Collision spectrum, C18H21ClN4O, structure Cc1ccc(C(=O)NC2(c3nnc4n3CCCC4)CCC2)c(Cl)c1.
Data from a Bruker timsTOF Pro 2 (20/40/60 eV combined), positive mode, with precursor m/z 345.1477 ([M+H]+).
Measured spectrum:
- 89.040=2 [C7H5+]
- 124.088=20 [C6H10N3+]
- 125.016=14 [C7H6Cl+]
- 134.072=11 [C7H8N3+]
- 153.011=60 [C8H6ClO+]
- 176.119=34 [C10H14N3+]
- 317.117=17 [C16H18ClN4O+]
- 345.149=100 [C18H22ClN4O+]
CCS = 182.6
